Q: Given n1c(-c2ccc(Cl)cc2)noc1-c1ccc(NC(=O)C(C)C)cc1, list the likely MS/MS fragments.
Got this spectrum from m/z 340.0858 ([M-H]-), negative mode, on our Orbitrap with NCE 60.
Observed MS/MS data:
41.9980:100[CNO-] 133.0402:79 269.0360:73 151.0063:48[C7H4ClN2-] 186.0304:23[C9H4N3O2-] 105.0453:19 203.0822:17 187.0874:12 242.0253:12 261.0540:8[C15H7N3O2-] 117.0454:6[C7H5N2-] 115.0297:5[C7H3N2-]
